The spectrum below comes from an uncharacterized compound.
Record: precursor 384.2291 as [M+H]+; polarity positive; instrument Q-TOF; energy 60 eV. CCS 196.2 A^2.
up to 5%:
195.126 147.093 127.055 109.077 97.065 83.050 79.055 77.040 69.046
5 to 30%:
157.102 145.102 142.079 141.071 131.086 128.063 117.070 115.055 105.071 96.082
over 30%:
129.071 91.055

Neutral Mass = 383.2209
Precursor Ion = C22H30N3O3+
Fragments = 131.086 C10H11+; 129.071 C10H9+; 91.055 C7H7+
Diagnostic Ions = 91.055 = benzyl/tropylium
Formula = C22H29N3O3
Groups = amide; alcohol; benzene ring; imidazole
Smiles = O=C(NC1CC(Cn2ccnc2)CC1O)C1(Cc2ccccc2)CCOCC1
